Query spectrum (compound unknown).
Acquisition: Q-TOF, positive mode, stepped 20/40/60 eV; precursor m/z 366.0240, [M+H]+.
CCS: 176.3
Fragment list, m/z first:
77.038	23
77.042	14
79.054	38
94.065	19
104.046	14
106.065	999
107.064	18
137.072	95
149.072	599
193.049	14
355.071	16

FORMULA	C15H13BrFN3O2
SMILES	NC(=O)Nc1ccc(CNC(=O)c2cc(F)ccc2Br)cc1
